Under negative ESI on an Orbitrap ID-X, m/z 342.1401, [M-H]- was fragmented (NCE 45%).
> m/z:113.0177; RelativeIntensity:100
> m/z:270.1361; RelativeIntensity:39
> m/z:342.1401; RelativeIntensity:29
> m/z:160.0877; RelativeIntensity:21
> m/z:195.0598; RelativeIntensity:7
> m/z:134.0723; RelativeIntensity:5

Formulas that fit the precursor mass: C11H20F3N5O4 (+1.9 ppm), C17H21N5OS (+2.0 ppm), C14H19F6N3 (-2.7 ppm), C13H29NO5S2 (-3.9 ppm), C9H25N7O3S2 (+3.9 ppm); 22 CHNOPSFCl formulas within 5 ppm. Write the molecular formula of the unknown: C17H21N5OS. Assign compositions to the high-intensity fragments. 195.0598 C9H11N2OS-, 160.0877 C9H10N3-, 113.0177 C4H5N2S-. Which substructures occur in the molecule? amide, piperidine, thiazole. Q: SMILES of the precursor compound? Cc1csc(NC(=O)C2CCCN(c3cc4c(nn3)CCC4)C2)n1.
